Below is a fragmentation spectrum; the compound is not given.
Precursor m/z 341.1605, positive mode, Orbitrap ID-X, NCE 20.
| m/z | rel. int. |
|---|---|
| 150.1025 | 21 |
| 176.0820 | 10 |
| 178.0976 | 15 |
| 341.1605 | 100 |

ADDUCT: [M+H]+
NEUTRAL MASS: 340.1535
FORMULA: C18H20N4O3
SMILES: CCOc1ccc(NC(=O)N2CCN(c3cccnc3)C(=O)C2)cc1
